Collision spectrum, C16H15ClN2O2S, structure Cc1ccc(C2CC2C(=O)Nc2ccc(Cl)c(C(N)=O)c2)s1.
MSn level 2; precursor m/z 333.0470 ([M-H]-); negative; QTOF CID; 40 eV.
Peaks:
dominant (over 30%):
137.043 169.017
intermediate (5 to 30%):
96.006 109.012 122.020 126.011 133.040 135.028 163.023
minor (up to 5%):
254.062 333.047
